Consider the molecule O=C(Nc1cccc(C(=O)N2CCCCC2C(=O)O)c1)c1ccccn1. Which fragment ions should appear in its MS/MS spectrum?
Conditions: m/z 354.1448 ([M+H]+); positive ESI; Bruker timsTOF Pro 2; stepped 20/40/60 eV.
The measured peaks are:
peaks:
  225.0665: 100  # C13H9N2O2+
  170.0613: 24  # C11H8NO+
  142.0661: 11  # C10H8N+
  197.0716: 9  # C12H9N2O+
  115.0550: 7
  78.0342: 6  # C5H4N+
  169.0771: 5  # C11H9N2+
  354.1458: 5  # C19H20N3O4+
  308.1401: 4  # C18H18N3O2+
  106.0292: 3  # C6H4NO+
  127.0548: 3
CCS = 186.8
